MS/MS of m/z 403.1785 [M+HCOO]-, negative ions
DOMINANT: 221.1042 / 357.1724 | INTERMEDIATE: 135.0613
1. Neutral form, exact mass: 358.1805
2. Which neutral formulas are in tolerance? C19H23FN4O2 (-0.6 ppm), C19H31FOS2 (+0.7 ppm), C21H27ClN2O (-2.5 ppm), C13H29Cl2FN6 (-3.3 ppm); 57 CHNOPSFCl formulas within 10 ppm
3. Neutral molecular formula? C19H23FN4O2
4. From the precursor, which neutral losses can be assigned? CH2O2 (formic acid from the adduct) to 357.1724
5. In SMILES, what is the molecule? Cn1cnnc1C1CC(O)C(CNC(=O)CC=Cc2cccc(F)c2)C1
6. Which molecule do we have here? 4-(3-fluorophenyl)-N-{[(1R,2R,4S)-2-hydroxy-4-(4-methyl-4H-1,2,4-triazol-3-yl)cyclopentyl]methyl}but-3-enamide
7. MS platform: Bruker timsTOF Pro 2
8. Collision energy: 20 eV
9. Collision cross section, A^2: 191.9
